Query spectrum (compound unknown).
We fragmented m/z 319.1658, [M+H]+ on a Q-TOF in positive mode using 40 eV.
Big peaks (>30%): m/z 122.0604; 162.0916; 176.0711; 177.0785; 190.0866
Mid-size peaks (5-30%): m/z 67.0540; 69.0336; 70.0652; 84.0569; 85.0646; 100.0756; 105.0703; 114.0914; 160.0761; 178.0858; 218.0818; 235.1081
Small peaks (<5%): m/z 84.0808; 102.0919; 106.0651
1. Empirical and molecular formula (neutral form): C17H22N2O4
2. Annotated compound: N-[(oxolan-2-yl)methyl]-2-[4-(2-oxopyrrolidin-1-yl)phenoxy]acetamide
3. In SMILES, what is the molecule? O=C(COc1ccc(N2CCCC2=O)cc1)NCC1CCCO1
